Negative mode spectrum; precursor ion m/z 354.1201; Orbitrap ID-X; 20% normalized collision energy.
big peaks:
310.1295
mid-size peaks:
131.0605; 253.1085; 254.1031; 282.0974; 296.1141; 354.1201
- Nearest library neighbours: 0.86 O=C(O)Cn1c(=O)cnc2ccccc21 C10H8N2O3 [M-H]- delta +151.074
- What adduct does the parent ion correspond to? [M-H]-
- Based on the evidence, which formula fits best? C17H17N5O4
- Annotate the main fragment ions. 310.1295 C16H16N5O2-, 296.1141 C15H14N5O2-, 282.0974 C14H12N5O2-, 254.1031 C13H12N5O-
- Any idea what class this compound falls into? Amines
- Proposed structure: Cc1ccccc1N1CCn2c1nc1c2c(=O)n(CC(=O)O)c(=O)n1C
